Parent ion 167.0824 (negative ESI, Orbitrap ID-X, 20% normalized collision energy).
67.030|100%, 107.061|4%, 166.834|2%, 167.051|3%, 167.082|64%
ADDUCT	[M-H]-
FORMULA	C8H12N2O2
SMILES	C(=O)(O)C(C(C)C)n1ccnc1
